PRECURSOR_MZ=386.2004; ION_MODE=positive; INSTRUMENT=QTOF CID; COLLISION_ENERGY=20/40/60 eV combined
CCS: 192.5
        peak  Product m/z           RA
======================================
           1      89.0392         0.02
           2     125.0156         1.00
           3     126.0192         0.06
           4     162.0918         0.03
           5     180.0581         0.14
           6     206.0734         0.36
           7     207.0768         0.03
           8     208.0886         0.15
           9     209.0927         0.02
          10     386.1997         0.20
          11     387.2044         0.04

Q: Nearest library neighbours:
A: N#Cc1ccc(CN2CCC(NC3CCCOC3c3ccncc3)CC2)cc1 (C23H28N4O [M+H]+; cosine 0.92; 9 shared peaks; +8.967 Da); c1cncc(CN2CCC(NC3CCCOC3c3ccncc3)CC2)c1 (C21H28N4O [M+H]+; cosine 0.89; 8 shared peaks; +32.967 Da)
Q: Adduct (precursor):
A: [M+H]+
Q: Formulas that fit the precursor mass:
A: C22H28ClN3O (+2.7 ppm), C17H33F2NO2S2 (+2.7 ppm), C13H32N5O4PS (+4.8 ppm), C11H28ClN9O4 (-5.6 ppm), C16H33Cl2N3O3 (+8.4 ppm); 57 CHNOPSFCl formulas within 10 ppm
Q: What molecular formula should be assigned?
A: C22H28ClN3O
Q: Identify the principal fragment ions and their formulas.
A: 208.0886 C12H15ClN+, 206.0734 C12H13ClN+, 125.0156 C7H6Cl+
Q: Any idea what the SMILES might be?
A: Clc1ccc(CN2CCC(NC3CCCOC3c3ccncc3)CC2)cc1
